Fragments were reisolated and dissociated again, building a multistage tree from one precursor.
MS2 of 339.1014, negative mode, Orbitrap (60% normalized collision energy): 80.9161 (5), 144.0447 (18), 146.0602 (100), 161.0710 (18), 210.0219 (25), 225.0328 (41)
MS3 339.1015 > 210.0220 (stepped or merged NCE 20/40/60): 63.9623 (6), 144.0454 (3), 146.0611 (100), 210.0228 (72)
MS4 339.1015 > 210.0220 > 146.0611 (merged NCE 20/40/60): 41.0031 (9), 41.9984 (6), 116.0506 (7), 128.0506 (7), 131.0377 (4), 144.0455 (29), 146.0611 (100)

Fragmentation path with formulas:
C15H19N2O5S- -(C6H11NO2)-> C9H8NO3S- -(O2S)-> C9H8NO-
1. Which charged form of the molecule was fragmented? [M-H]-
2. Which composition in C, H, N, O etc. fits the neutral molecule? C15H20N2O5S
3. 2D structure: CCCCC(NS(=O)(=O)c1ccc2c(c1)CCC(=O)N2)C(=O)O
